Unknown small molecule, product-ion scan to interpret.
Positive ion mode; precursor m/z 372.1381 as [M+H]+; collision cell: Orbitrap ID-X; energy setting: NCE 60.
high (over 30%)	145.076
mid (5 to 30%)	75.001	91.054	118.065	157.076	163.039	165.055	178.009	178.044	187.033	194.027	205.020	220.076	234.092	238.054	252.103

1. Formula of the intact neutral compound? C19H21N3O3S
2. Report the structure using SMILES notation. COc1cc(C2CC(c3ccccc3)=NN2C(N)=S)cc(OC)c1OC
